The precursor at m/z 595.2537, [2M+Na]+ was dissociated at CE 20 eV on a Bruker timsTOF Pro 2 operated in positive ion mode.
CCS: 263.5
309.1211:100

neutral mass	286.1317
formula	C16H18N2O3
rdbe	9
